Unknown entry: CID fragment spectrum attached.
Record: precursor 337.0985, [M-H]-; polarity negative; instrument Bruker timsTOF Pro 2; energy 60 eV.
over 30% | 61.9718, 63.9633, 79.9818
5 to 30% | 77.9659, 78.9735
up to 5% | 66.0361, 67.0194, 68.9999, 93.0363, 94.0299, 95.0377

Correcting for [M-H]-, the parent compound comes out at 337.0985 + 1.0073 = 338.1058 Da.
83 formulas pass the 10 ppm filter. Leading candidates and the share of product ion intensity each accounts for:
C11H19FN4O5S -0.7 ppm, 100%
C12H23N2O5PS -2.2 ppm, 100%
C14H18N4O4S +2.7 ppm, 100%
C13H23ClN2O4S -2.7 ppm, 100%
Parsimony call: C14H18N4O4S (+2.7 ppm, RDBE 8) beats C11H19FN4O5S, which covers the fragments equally but needs more heteroatom kinds.
Main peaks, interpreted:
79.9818 H2NO2S-, loss of C14H15N3O2
78.9735 HNO2S-, loss of C14H16N3O2
77.9659 NO2S-, loss of C14H17N3O2
63.9633 O2S-, loss of C14H17N4O2
61.9718 NOS-, loss of C14H17N3O3
This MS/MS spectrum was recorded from C#CCCC1(CCNC(=O)c2c(C)oc(C)c2S(N)(=O)=O)N=N1, which has the formula C14H18N4O4S.
